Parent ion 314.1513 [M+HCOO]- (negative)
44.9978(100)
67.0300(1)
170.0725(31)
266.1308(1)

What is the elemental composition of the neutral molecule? C16H19N3O
Molecular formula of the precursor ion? C17H20N3O3-
Exercise: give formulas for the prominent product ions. 170.0725 C10H8N3-
Annotated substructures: alcohol; benzene ring; pyrimidine
Compound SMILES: OC1CCCCC1Nc1ccnc(-c2ccccc2)n1
Instrument: Orbitrap ID-X
Energy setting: 60% (normalized)
